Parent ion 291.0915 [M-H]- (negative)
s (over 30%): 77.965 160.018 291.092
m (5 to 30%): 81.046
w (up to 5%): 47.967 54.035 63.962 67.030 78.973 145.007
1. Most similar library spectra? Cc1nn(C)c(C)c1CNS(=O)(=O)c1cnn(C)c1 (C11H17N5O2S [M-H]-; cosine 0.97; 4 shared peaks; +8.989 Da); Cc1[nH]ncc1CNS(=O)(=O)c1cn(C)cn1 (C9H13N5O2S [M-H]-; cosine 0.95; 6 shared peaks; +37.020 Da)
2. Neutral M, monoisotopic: 292.0994
3. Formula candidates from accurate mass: C8H17ClN8S (+0.8 ppm), C13H16N4O2S (-2.1 ppm), C12H20O6S (+2.5 ppm), C15H17ClN2O2 (+3.2 ppm); 20 CHNOPSFCl formulas within 5 ppm
4. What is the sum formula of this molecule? C13H16N4O2S
5. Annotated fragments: 160.018 C4H6N3O2S-; 81.046 C4H5N2-; 77.965 NO2S-
6. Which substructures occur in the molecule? primary amine, sulfonamide, benzene ring, imidazole
7. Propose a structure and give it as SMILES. Cn1cnc(S(=O)(=O)NC2Cc3ccccc3C2N)c1
8. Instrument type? Orbitrap ID-X, MSn scans merged into one pseudo-MS2
9. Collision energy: stepped or merged NCE 20/40/45/60
